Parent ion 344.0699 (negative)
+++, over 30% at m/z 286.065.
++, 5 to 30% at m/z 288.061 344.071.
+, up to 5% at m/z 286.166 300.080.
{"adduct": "[M-H]-", "formula": "C18H16ClNO4", "fragments": "300.080 C17H15ClNO2-, 286.065 C16H13ClNO2-", "groups": "carboxylic acid; amide; benzene ring; aryl chloride", "smiles": "O=C(O)COc1cccc(C(=O)N2CCc3c(Cl)cccc3C2)c1", "instrument": "Bruker timsTOF Pro 2", "collision_energy": "20 eV", "ccs": "178.8"}
